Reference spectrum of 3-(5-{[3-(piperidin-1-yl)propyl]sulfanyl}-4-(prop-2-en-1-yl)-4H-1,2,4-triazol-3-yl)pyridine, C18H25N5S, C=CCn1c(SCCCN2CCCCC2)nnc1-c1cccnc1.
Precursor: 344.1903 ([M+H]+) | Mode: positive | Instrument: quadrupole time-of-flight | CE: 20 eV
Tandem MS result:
- ABUNDANT [>30%]: 126.1283 [C8H16N+]; 344.1912 [C18H26N5S+]
- LESS ABUNDANT [5-30%]: 98.0972 [C6H12N+]; 259.1020 [C13H15N4S+]
- LOW ABUNDANCE [<5%]: 158.1006 [C8H16NS+]
Collision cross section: 184.2
